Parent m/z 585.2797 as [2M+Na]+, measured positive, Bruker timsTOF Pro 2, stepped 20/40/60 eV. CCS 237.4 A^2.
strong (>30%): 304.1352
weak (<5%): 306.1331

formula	C15H23NO2S
